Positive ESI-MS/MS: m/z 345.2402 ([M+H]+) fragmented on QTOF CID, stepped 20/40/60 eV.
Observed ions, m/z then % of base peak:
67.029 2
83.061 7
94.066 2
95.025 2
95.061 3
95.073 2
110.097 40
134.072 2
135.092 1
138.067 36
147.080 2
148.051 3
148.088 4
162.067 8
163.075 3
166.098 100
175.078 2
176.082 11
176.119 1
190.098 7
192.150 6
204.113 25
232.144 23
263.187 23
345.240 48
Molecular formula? C18H28N6O
Structure, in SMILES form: CCOc1cncc(N(C)CC2CCCN(C)C2c2cncn2C)n1
